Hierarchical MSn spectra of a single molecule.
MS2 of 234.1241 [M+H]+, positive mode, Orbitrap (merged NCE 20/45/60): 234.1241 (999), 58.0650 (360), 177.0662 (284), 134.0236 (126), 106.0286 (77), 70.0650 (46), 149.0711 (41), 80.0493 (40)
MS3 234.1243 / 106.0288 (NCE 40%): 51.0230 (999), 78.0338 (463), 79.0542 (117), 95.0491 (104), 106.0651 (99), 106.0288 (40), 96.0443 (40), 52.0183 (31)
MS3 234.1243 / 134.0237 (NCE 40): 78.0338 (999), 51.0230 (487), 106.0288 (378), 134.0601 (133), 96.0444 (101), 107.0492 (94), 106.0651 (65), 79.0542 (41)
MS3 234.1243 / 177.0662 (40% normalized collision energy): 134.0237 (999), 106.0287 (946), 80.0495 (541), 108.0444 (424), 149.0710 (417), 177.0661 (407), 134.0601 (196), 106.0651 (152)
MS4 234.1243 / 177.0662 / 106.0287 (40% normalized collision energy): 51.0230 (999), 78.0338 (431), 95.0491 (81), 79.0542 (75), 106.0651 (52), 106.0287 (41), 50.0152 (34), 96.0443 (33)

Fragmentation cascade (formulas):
C12H16N3O2+, minus C6H12N2O gives C6H4NO+
C12H16N3O2+, minus C5H12N2 gives C7H4NO2+
C12H16N3O2+, minus C3H7N gives C9H9N2O2+, minus C3H5NO gives C6H4NO+
Question: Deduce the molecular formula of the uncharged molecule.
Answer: C12H15N3O2
Question: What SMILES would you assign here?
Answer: c12cccc(N3CCN(C)CC3)c1oc(=O)[nH]2
Question: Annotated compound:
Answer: Pardoprunox
